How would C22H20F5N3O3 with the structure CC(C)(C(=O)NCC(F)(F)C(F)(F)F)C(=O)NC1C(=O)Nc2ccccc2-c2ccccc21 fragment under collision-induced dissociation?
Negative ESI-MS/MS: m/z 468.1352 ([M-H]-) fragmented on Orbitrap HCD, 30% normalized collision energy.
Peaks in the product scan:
DOMINANT (30-100%): 128.013 [C3H2F4N-] / 249.066 [C7H10F5N2O2-] / 223.087 / 468.134 [C22H19F5N3O3-] / 293.129 / 319.108 / 198.055 [C7H8F4NO-] / 448.128 [C22H18F4N3O3-]
